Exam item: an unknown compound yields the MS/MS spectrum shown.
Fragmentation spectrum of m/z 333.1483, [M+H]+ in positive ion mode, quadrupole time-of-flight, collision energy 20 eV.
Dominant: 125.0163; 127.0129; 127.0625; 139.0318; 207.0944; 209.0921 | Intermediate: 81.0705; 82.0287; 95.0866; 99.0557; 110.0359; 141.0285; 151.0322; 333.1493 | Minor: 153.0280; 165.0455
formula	C17H21ClN4O
smiles	C1CCCCC1C(NC(=O)c1n[nH]nc1C)c1cccc(Cl)c1
